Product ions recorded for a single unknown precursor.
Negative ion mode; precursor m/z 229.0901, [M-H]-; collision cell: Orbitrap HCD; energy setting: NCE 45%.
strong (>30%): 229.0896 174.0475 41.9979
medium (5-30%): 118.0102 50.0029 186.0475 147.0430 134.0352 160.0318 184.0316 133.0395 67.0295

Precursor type [M-H]-; M(neutral) = 229.0901 + 1.0073 = 230.0974 Da.
For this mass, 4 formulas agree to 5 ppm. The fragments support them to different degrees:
C11H18O3S -1.3 ppm, 0%
C9H12F2N4O -2.4 ppm, 100%
C12H11FN4 +2.6 ppm, 15%
C8H16F2O5 +3.5 ppm, 0%
Second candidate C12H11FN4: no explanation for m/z 41.9979. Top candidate C9H12F2N4O: CNO-.
Selected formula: C9H12F2N4O (error -2.4 ppm, RDBE 5).
With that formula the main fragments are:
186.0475 C7H6F2N3O-, loss of C2H5N
184.0316 C7H4F2N3O-, loss of C2H7N
147.0430 C7H5N3O-, loss of C2H6F2N
134.0352 C6H4N3O-, loss of C3H7F2N
41.9979 CNO-, loss of C8H11F2N3; cyanate
Everything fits O=c1cc(C(F)F)[nH]c(N2CCNCC2)n1, a C9H12F2N4O molecule.
